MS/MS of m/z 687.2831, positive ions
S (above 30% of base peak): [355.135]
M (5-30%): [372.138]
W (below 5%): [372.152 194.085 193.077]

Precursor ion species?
[2M+Na]+
Proposed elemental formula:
C14H19F3N4O2
Formula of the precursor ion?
C28H38F6N8NaO4+
How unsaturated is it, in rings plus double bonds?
6
Output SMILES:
CCn1cc(C(=O)NC2CCC(C(F)(F)F)N(C(C)=O)C2)cn1
Which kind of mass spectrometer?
Bruker timsTOF Pro 2
Collision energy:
60 eV
CCS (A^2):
254.0
